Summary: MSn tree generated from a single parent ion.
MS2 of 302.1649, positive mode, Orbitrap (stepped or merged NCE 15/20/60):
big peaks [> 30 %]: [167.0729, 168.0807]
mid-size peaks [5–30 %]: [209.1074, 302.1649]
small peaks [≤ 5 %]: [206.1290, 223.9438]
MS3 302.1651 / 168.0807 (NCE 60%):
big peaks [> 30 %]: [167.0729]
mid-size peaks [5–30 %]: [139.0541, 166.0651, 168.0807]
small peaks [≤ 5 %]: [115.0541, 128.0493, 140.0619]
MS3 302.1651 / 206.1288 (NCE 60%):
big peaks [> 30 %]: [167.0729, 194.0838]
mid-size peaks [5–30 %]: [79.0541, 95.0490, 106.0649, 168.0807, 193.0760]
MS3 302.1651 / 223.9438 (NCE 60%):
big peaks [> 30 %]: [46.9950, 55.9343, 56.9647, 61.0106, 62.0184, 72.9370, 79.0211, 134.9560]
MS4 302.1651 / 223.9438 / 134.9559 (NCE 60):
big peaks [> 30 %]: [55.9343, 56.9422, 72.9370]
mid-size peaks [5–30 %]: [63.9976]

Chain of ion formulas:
C20H20N3+, minus C8H10N2 gives C12H10N+
Question: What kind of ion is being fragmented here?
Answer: [M+H]+
Question: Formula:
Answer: C20H19N3
Question: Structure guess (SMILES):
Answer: CC(=NN(c1ccccc1)c1ccccc1)c1ccc(N)cc1
